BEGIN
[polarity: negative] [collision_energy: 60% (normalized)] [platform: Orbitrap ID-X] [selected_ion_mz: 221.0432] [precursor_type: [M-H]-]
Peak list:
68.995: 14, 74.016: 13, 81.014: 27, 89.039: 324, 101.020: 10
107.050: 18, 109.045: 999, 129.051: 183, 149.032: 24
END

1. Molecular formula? C9H9F3O3
2. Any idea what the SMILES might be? CC(C)c1occ(C(F)(F)F)c1C(=O)O
